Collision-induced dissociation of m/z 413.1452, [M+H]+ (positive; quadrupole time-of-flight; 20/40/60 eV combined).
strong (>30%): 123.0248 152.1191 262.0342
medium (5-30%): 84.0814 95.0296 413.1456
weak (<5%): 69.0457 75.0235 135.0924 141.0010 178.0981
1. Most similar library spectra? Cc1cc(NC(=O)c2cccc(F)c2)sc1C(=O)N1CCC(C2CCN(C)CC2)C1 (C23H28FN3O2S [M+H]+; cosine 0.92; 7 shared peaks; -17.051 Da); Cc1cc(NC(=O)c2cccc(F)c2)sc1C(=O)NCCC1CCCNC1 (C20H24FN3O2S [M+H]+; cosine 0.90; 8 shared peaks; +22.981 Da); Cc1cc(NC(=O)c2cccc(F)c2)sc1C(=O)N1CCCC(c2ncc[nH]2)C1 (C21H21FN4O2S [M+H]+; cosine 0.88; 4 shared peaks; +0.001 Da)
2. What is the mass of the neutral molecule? 412.1369
3. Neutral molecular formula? C21H21FN4O2S
4. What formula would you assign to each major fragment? 262.0342 C13H9FNO2S+, 123.0248 C7H4FO+, 95.0296 C6H4F+
5. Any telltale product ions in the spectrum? 84.0814 = tetrahydropyridinium (piperidine type)
6. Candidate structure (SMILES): Cc1cc(NC(=O)c2cccc(F)c2)sc1C(=O)N1CCCCC1c1ncc[nH]1
